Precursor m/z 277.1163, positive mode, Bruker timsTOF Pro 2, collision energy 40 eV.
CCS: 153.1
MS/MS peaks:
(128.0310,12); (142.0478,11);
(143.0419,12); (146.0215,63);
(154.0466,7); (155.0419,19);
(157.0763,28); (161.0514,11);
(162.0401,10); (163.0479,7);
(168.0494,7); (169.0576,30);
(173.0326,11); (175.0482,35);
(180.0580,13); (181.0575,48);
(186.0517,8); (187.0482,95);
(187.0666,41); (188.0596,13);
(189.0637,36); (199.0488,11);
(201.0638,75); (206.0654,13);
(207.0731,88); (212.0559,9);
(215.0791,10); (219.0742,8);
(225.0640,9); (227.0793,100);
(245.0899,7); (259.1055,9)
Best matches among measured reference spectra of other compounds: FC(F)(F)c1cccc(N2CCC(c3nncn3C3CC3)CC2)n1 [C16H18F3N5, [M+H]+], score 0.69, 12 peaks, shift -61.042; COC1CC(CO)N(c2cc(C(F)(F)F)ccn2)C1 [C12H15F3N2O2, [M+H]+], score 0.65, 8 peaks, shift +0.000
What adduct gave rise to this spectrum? [M+H]+
Best-fit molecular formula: C12H15F3N2O2
MS2 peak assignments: 227.0793 C11H10F3N2+; 207.0731 C11H9F2N2+; 187.0482 C8H6F3N2+
Functional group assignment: alcohol; methoxy; pyridine; pyrrolidine; trifluoromethyl
Connectivity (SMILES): c1cc(N2CC(OC)CC2CO)nc(C(F)(F)F)c1
